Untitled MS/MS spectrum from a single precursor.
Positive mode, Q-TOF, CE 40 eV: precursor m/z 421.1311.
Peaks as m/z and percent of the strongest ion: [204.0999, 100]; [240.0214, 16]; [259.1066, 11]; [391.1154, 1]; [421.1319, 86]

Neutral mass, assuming [M+Na]+: 421.1311 - 22.9892 = 398.1419 Da.
How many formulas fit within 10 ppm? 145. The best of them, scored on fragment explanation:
C20H22N4O3S +1.6 ppm, 100%
C12H18N10O6 +2.0 ppm, 100%
C10H20F2N10O3S +2.6 ppm, 100%
On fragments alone C20H22N4O3S and C12H18N10O6 are a draw. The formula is C20H22N4O3S (+1.6 ppm, RDBE 12).
Assigned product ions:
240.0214 C12H6N3OS+, loss of C8H16NNaO2
204.0999 C10H15NNaO2+, loss of C10H7N3OS
Annotation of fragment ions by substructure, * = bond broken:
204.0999 *N1CCCC1c1ccc(COC)o1
Everything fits COCc1ccc(C2CCCN2C(=O)NCc2nnc(-c3ccccc3)s2)o1, a C20H22N4O3S molecule.
